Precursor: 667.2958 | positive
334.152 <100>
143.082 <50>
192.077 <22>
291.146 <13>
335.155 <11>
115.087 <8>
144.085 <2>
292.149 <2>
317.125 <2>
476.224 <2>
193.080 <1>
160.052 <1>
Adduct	[2M+H]+
Formula	C15H19N5O4
Precursor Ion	C30H39N10O8+
Fragments	291.146 C14H19N4O3+; 192.077 C9H10N3O2+; 143.082 C6H11N2O2+; 115.087 C5H11N2O+
Smiles	CCCC(NC(N)=O)C(=O)Nc1ccc2[nH]nc(C(=O)OC)c2c1
Name	methyl 5-[(2R)-2-(carbamoylamino)pentanamido]-1H-indazole-3-carboxylate
Instrument	Bruker timsTOF Pro 2
Collision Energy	20 eV
Ccs	251.5
